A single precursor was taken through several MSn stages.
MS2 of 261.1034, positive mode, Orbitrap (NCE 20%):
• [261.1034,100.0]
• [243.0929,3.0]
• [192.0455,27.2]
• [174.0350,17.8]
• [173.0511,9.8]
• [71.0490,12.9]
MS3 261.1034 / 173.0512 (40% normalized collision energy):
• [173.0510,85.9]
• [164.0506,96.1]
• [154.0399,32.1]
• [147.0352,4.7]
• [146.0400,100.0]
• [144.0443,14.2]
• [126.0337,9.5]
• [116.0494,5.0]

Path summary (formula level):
C14H14FN2O2+, minus C4H8O2 gives C10H6FN2+
{"adduct": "[M+H]+", "formula": "C14H13FN2O2", "name": "6-fluoro-N-(oxolan-3-yl)quinoline-8-carboxamide", "smiles": "O=C(NC1CCOC1)c1cc(F)cc2cccnc12"}
